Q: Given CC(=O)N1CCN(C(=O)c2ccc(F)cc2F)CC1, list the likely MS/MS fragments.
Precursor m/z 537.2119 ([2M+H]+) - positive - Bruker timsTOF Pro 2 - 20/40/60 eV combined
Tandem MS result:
strong (>30%): 141.0149 [C7H3F2O+] 227.0989 [C11H13F2N2O+] 269.1101 [C13H15F2N2O2+]
weak (<5%): 184.0562 209.0869 [C11H11F2N2+]
Collision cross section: 234.9
